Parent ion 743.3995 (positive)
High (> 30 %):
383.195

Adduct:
[2M+Na]+
Neutral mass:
360.2049
Neutral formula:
C20H28N2O4
Formula, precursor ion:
C40H56N4NaO8+
Which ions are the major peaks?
383.195 C20H28N2NaO4+
Which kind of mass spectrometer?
Bruker timsTOF Pro 2
Which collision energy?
20/40/60 eV combined
CCS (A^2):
263.8
